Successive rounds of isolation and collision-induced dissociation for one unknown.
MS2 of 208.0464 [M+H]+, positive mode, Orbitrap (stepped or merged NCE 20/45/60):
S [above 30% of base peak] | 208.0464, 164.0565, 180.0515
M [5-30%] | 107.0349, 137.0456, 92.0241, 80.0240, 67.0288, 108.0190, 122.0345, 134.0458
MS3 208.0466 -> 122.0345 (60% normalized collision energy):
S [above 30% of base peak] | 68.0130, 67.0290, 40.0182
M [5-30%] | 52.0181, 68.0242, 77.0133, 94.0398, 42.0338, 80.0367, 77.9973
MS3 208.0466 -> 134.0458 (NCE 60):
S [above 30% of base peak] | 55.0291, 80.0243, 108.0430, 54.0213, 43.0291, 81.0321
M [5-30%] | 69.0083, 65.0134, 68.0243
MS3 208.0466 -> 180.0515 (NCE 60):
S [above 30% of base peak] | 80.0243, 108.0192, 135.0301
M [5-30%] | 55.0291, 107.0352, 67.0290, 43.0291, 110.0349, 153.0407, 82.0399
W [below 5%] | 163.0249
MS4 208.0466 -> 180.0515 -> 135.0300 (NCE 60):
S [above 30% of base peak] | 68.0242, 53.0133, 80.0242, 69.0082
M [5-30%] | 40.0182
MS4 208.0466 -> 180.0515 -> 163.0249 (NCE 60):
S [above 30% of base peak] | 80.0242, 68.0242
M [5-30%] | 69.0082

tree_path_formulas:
C7H6N5O3+ -(C2H2O3)-> C5H4N5+
C7H6N5O3+ -(CO)-> C6H6N5O2+ -(CH3NO)-> C5H3N4O+
C7H6N5O3+ -(CO)-> C6H6N5O2+ -(H3N)-> C6H3N4O2+
- Which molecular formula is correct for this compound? C7H5N5O3
- State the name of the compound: pterin-6-carboxylic acid
- Structure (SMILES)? Nc1nc(=O)c2nc(C(=O)O)cnc2[nH]1
